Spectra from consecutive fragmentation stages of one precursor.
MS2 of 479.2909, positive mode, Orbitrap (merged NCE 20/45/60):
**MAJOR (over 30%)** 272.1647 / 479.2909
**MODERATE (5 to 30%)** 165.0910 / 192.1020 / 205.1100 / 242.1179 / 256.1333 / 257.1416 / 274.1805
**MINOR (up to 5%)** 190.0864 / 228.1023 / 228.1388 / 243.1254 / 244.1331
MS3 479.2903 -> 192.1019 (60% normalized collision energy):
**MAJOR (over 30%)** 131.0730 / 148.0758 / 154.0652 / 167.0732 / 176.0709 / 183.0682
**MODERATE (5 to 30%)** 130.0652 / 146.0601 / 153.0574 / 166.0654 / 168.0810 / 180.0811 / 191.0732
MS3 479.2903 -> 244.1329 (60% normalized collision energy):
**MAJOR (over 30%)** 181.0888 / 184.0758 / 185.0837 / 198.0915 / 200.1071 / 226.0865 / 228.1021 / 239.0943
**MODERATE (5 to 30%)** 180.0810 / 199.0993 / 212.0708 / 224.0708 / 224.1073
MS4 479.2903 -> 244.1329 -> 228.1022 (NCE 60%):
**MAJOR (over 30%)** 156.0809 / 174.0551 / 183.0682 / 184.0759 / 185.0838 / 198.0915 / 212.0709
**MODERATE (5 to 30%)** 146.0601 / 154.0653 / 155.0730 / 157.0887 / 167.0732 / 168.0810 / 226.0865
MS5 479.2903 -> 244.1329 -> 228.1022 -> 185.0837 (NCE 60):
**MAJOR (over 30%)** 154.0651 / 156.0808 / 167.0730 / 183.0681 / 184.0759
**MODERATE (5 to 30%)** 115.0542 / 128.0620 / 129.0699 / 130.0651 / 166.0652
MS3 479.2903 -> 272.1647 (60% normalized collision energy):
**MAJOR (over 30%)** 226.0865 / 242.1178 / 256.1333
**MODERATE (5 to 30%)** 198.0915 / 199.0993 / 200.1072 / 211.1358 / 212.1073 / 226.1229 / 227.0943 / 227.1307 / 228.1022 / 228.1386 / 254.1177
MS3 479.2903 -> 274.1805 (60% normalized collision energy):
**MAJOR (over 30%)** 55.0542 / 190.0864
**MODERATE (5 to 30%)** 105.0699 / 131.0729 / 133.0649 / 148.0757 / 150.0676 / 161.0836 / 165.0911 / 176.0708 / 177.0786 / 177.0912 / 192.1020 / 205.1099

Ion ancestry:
C29H39N2O4+ -(C18H25NO2)-> C11H14NO2+
C29H39N2O4+ -(C14H21NO2)-> C15H18NO2+ -(CH4)-> C14H14NO2+ -(C2H3O)-> C12H11NO+
C29H39N2O4+ -(C12H17NO2)-> C17H22NO2+
C29H39N2O4+ -(C12H15NO2)-> C17H24NO2+
Q: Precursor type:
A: [M+H]+
Q: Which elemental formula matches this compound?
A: C29H38N2O4
Q: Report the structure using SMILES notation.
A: CCC1CN2CCc3cc(OC)c(OC)cc3C2CC1CC1=NCCc2cc(OC)c(OC)cc21
